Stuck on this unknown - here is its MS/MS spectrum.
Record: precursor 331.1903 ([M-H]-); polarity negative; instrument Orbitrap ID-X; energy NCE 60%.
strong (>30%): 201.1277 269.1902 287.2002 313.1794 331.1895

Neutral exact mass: 332.1988. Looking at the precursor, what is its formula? C20H27O4-. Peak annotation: 313.1794 C20H25O3-, 269.1902 C19H25O-, 201.1277 C14H17O-. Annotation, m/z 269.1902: C19H25O-. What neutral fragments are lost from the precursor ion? H2O (water) to 313.1794. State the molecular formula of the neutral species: C20H28O4. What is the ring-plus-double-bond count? 7. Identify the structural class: Diterpenoids. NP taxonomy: Terpenoids / Diterpenoids. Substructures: carboxylic acid. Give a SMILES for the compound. C=C1CC23CC1CCC2C1(C)CCCC(C)(C(=O)O)C1C3C(=O)O. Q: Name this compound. Gibberellin A12. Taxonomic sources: Lilium longiflorum, Pisum sativum and others.
